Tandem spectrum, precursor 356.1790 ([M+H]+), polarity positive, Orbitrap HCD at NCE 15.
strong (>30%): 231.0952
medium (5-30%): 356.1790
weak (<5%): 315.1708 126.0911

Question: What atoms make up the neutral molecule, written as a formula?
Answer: C20H25N3OS
Question: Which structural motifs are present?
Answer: amide; secondary amine; benzene ring; pyrrolidine; thiazole
Question: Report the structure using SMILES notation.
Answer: Cc1sc(NC(=O)CCC2CCNC2)nc1-c1ccc2c(c1)CCC2
